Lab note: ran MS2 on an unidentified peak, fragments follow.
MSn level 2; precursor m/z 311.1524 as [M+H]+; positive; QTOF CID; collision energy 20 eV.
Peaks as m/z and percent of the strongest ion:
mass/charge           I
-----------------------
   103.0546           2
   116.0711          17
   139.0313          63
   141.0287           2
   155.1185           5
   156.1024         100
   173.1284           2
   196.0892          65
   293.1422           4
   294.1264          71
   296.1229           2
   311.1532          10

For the [M+H]+ case the neutral comes to 311.1524 - 1.0073 = 310.1451 Da.
formula_candidates=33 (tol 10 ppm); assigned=C16H23ClN2O2; error=+1.0 ppm; rdbe=6
So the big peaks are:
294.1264 C16H21ClNO2+, loss of ammonia (H3N)
293.1422 C16H22ClN2O+, loss of water (H2O)
196.0892 C11H15ClN+, loss of C5H9NO2
156.1024 C8H14NO2+, loss of C8H10ClN
155.1185 C8H15N2O+, loss of C8H9ClO
139.0313 C8H8Cl+, loss of C8H16N2O2
116.0711 C5H10NO2+, loss of C11H14ClN
Candidate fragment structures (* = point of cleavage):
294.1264 *CC(CO)CC(=O)N(C1CC1)C(C)c1ccccc1Cl
293.1422 *CC(CN)CC(=O)N(C1CC1)C(C)c1ccccc1Cl
196.0892 *N(C1CC1)C(C)c1ccccc1Cl
156.1024 *CC(CO)CC(=O)N(*)C1CC1
Here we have 4-amino-N-[1-(2-chlorophenyl)ethyl]-N-cyclopropyl-3-(hydroxymethyl)butanamide, C16H23ClN2O2, whose SMILES is CC(c1ccccc1Cl)N(C(=O)CC(CN)CO)C1CC1.
